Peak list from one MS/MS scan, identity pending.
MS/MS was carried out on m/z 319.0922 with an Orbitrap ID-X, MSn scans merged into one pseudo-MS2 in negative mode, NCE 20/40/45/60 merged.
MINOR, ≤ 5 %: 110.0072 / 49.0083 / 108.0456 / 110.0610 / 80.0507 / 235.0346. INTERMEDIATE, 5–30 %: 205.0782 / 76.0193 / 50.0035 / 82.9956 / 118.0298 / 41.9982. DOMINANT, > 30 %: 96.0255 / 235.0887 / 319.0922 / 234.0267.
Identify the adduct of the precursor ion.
[M-H]-
Which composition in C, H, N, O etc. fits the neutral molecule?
C16H17FN2O2S
Assigned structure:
O=C(NC(c1cccs1)C1CCOCC1)c1cncc(F)c1
